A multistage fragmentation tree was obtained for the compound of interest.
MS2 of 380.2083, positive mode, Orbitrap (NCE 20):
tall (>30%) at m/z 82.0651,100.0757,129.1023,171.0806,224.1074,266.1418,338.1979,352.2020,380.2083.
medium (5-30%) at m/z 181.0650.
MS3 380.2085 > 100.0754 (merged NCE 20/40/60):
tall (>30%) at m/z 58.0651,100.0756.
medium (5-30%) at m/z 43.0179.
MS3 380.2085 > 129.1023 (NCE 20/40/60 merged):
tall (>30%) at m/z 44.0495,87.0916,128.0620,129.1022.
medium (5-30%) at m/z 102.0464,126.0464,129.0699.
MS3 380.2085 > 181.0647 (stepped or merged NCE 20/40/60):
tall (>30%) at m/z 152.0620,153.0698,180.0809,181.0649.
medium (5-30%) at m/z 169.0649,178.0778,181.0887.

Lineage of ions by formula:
C21H26N5O2+ -(C16H16N4O)-> C5H10NO+
C21H26N5O2+ -(C15H13N3O)-> C6H13N2O+
Q: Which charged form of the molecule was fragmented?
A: [M+H]+
Q: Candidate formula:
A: C21H25N5O2
Q: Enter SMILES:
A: CC(=O)N1CCN(Cc2cn(CCOc3cccc4ccccc34)nn2)CC1
